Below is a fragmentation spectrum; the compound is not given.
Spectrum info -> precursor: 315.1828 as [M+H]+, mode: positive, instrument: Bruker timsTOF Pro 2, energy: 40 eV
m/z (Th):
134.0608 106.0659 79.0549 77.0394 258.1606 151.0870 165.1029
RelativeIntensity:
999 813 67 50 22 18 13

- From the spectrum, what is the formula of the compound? C17H22N4O2
- Connectivity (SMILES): Cc1ccc(C(=O)NC2CCC(Cc3nnc(C)o3)C2)c(C)n1
- What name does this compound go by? 2,6-dimethyl-N-[(1S,3R)-3-[(5-methyl-1,3,4-oxadiazol-2-yl)methyl]cyclopentyl]pyridine-3-carboxamide
